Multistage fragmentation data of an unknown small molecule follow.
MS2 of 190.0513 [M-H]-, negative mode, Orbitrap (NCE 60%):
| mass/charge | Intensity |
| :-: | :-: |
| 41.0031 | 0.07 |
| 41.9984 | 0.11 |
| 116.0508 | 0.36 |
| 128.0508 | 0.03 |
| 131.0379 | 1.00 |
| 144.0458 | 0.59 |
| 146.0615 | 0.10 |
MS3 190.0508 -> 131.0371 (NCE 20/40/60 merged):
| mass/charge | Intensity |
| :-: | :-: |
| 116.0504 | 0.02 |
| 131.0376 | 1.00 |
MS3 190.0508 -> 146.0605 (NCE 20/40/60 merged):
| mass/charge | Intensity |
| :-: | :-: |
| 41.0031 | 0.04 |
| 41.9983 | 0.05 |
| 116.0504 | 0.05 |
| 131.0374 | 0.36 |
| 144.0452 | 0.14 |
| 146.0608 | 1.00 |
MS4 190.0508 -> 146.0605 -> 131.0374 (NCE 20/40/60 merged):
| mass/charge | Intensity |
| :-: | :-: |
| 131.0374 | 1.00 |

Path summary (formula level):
C10H8NO3- -(C2H3O2)-> C8H5NO-
C10H8NO3- -(CO2)-> C9H8NO- -(CH3)-> C8H5NO-
Q: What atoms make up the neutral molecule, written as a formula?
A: C10H9NO3
Q: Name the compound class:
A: Indoles and derivatives
Q: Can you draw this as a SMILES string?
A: O=C(O)CC1C(=O)Nc2ccccc21
Q: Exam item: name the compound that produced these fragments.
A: Oxindole-3-acetic acid
